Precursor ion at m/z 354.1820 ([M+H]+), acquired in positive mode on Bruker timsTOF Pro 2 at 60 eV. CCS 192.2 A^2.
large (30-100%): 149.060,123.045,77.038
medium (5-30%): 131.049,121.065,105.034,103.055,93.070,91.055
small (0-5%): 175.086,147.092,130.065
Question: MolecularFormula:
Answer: C20H23N3O3
Question: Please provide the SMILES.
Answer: C1COc2cc(CNCC3CC(=O)N(C)C3c3ccncc3)ccc2O1
